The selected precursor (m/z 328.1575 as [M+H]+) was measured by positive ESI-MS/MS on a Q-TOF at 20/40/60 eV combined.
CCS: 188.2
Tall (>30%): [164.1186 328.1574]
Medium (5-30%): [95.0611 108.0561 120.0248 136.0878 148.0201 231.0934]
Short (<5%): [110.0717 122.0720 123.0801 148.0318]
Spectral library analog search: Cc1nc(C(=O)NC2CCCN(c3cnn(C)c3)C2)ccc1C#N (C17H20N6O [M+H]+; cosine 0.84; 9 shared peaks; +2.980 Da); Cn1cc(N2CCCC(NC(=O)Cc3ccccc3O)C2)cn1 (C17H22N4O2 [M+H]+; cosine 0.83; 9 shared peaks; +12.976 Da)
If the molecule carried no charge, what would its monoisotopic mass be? 327.1495
Formula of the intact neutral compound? C17H18FN5O
What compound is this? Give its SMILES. Cn1cc(N2CCCC(NC(=O)c3ccc(F)c(C#N)c3)C2)cn1
Chemical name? 3-cyano-4-fluoro-N-[1-(1-methyl-1H-pyrazol-4-yl)piperidin-3-yl]benzamide
